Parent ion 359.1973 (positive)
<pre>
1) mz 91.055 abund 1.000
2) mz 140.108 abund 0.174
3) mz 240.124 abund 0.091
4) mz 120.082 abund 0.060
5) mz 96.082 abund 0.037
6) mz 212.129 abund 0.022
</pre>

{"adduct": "[M+H]+", "neutral_mass": "358.1893", "formula": "C20H26N2O4", "diagnostic_ions": "91.055 = benzyl/tropylium", "groups": "carboxylic acid, amide, lactam, benzene ring, piperidine", "smiles": "C1(C(=O)N2CCCC(CCC(=O)O)C2)CC(=O)N(Cc2ccccc2)C1", "instrument": "Bruker timsTOF Pro 2", "collision_energy": "40 eV", "ccs": "183.6"}
